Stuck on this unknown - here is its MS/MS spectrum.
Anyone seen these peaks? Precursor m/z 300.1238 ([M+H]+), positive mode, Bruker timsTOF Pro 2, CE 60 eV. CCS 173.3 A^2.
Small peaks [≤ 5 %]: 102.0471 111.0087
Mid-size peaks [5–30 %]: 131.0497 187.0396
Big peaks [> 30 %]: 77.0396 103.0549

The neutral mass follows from [M+H]+ as 300.1238 - 1.0073 = 299.1165 Da.
For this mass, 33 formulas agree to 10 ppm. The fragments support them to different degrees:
C10H17N7O2S +0.3 ppm, 100%
C14H18FNO5 -1.3 ppm, 100%
C18H13N5 -1.9 ppm, 100%
C17H17NO4 +2.6 ppm, 100%
C12H18ClN5O2 +5.4 ppm, 100%
Peak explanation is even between C17H17NO4 and C18H13N5. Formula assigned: C17H17NO4 (+2.6 ppm, RDBE 10).
How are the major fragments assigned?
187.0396 C11H7O3+, loss of C6H11NO
131.0497 C9H7O+, loss of C8H11NO3
77.0396 C6H5+, loss of C11H13NO4; phenyl
The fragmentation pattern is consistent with O=C(c1ccc(Oc2ccccc2)o1)N1CC(O)C2(CC2)C1, formula C17H17NO4.
